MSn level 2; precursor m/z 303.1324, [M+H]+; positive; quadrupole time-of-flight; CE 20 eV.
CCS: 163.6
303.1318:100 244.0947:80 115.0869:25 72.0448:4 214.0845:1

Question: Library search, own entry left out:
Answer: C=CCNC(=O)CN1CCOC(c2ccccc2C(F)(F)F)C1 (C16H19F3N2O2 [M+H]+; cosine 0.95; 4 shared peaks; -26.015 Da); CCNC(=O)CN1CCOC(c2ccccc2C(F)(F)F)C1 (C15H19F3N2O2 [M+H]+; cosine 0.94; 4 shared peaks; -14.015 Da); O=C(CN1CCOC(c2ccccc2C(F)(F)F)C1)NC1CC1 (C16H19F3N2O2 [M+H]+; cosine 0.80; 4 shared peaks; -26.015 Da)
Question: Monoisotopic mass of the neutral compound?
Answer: 302.1242
Question: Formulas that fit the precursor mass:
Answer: C12H22F3O3P (-2.5 ppm), C14H17F3N2O2 (+3.0 ppm), C17H14N6 (-9.5 ppm); 38 CHNOPSFCl formulas within 10 ppm
Question: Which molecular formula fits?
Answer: C14H17F3N2O2
Question: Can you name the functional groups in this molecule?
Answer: amide; tertiary amine; benzene ring; morpholine; trifluoromethyl
Question: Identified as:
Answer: N-methyl-2-{2-[2-(trifluoromethyl)phenyl]morpholin-4-yl}acetamide
Question: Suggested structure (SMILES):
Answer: CNC(=O)CN1CCOC(c2ccccc2C(F)(F)F)C1
